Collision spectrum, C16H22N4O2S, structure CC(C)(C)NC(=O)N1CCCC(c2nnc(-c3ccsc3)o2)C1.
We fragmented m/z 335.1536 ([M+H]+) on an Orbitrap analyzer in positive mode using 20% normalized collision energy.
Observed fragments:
> 207.058 3,
> 236.085 95,
> 262.064 54,
> 279.091 100,
> 335.153 36
